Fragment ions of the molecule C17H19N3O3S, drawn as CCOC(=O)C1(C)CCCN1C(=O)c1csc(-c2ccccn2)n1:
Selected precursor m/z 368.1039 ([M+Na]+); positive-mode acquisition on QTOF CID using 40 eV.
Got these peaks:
BEGIN PEAKS
	x:160.0787 | y:4
	x:213.0090 | y:17
	x:229.0051 | y:43
	x:312.0784 | y:13
	x:340.0706 | y:5
	x:368.1056 | y:100
END PEAKS
Ion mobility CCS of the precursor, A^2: 184.3
